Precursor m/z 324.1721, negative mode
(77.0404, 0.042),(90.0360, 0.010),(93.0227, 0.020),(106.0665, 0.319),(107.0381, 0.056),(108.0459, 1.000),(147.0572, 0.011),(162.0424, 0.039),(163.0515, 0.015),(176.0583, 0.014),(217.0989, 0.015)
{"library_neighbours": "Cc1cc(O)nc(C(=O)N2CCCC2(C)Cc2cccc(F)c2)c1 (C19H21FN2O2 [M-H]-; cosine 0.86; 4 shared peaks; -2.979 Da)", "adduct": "[M-H]-", "formula": "C19H23N3O2", "precursor_ion": "C19H22N3O2-", "fragments": "162.0424 C8H6N2O2-; 108.0459 C6H6NO-; 107.0381 C6H5NO-; 106.0665 C7H8N-; 77.0404 C6H5-", "smiles": "Cc1cc(O)nc(C(=O)N2CCC(N(C)c3ccccc3)CC2)c1", "instrument": "Bruker timsTOF Pro 2", "collision_energy": "60 eV", "ccs": "189.5"}
